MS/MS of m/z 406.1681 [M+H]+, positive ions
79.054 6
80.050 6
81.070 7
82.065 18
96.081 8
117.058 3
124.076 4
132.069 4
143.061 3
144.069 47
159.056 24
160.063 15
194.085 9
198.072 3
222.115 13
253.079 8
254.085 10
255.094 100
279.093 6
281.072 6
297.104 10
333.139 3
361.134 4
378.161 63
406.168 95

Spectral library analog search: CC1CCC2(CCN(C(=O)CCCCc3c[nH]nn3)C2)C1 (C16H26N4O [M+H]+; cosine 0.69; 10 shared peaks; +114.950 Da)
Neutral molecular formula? C22H20FN5O2
What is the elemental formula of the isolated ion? C22H21FN5O2+
Neutral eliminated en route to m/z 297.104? C5H7N3
RDBE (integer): 15
Top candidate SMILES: O=C(CCCCc1c[nH]nn1)Nc1ccc(Oc2ccc(F)cc2)c2ccncc12
Instrument: Bruker timsTOF Pro 2
CE: 20/40/60 eV combined
Collision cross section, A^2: 197.6
